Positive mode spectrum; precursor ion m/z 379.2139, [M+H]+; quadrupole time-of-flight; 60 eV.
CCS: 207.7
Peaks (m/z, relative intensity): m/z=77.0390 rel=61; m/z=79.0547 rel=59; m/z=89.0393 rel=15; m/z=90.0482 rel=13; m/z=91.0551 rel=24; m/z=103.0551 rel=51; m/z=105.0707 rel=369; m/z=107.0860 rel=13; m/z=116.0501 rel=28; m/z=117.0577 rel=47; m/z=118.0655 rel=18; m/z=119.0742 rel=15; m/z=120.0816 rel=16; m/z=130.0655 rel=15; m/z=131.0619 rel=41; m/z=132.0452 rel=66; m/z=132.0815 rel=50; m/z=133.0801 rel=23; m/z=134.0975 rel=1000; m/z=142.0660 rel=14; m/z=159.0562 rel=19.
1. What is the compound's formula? C22H26N4O2
2. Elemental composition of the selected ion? C22H27N4O2+
3. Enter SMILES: Cc1cccc(C)c1NCc1nc(-c2ccc(CN3CCOCC3)cc2)no1
4. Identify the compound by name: 2,6-dimethyl-N-[(3-{4-[(morpholin-4-yl)methyl]phenyl}-1,2,4-oxadiazol-5-yl)methyl]aniline
